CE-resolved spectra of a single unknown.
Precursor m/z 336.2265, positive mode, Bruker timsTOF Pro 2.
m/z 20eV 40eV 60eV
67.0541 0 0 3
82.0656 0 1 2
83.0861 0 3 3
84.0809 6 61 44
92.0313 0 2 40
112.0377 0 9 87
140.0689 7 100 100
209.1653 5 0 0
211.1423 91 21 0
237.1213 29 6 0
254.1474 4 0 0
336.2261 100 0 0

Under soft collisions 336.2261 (C16H29F3N3O+) leads; under hard collisions 140.0689 (C5H9F3N+) leads.
{"adduct": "[M+H]+", "fragments": "237.1213 C10H16F3N2O+, 211.1423 C9H18F3N2+, 140.0689 C5H9F3N+, 112.0377 C3H5F3N+, 92.0313 C3H4F2N+, 84.0809 C5H10N+", "formula": "C16H28F3N3O", "smiles": "CCN(CC1CCN(C(=O)NC2CCCCC2)C1)CC(F)(F)F"}
